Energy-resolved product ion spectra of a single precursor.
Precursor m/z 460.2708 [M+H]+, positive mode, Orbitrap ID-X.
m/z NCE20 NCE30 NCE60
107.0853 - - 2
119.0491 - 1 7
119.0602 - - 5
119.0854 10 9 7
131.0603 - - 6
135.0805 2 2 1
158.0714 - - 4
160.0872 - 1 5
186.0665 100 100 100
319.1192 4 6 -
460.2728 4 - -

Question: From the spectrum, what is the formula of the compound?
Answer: C27H33N5O2
Question: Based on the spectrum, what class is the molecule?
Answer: Pyrazoles
Question: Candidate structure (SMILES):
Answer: Nc1c(C(=O)NCc2ccc(C(=O)NCCCC3CCCCC3)cc2)cnn1-c1ccccc1
